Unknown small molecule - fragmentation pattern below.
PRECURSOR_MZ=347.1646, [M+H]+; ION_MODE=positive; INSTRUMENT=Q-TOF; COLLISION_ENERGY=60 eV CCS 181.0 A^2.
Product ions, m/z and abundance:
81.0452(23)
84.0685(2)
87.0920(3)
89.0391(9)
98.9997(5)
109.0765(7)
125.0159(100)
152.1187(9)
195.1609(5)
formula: C18H23ClN4O
smiles: C(C(=O)N1CCN(CCCc2cn[nH]c2)CC1)c1ccccc1Cl
